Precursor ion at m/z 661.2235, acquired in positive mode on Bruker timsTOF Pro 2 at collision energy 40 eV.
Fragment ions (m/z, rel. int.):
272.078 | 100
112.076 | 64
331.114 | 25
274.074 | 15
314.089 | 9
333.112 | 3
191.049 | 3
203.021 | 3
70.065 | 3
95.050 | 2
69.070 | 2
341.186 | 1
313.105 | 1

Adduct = [2M+H]+
Formula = C14H22N2O3S2
Fragments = 331.114 C14H23N2O3S2+, 314.089 C14H20NO3S2+, 272.078 C12H18NO2S2+, 112.076 C6H10NO+
Smiles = C(C)(C)(C)c1ccc(S(=O)(=O)NC2(CC(N)=O)CCC2)s1
